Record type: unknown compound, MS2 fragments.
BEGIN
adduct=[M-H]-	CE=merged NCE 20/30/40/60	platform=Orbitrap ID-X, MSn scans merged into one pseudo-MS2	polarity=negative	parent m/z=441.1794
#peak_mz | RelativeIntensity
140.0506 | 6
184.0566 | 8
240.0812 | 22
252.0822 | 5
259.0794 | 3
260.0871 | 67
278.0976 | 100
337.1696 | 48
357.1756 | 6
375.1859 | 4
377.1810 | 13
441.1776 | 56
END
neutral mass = 442.1868
precursor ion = C25H24F3N2O2-
fragments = 357.1756 C24H22FN2-, 260.0871 C18H11FN-, 140.0506 C10H6N-
formula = C25H25F3N2O2
rdbe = 13
class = Alkaloids and derivatives / Harmala alkaloids
groups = carboxylic acid, tertiary amine, benzene ring, indole, aryl fluoride
smiles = CC1Cc2c([nH]c3ccccc23)C(c2c(F)cc(C=CC(=O)O)cc2F)N1CC(C)(C)F
